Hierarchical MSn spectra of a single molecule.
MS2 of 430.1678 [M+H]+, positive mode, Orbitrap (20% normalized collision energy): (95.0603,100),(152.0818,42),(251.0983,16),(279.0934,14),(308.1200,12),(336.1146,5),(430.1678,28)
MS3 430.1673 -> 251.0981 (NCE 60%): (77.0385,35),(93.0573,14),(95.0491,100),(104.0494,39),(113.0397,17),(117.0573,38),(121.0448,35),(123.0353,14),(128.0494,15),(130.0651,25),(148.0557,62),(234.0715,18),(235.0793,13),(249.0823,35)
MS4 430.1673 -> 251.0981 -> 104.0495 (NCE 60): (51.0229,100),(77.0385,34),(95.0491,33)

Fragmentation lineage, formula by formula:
C24H21FN5O2+ -(C8H9N3O2)-> C16H12FN2+
Formula: C24H20FN5O2
Smiles: O=C(Cc1cn(-c2ccccc2)nc1-c1ccc(F)cc1)NCC(=O)Nc1cccnc1
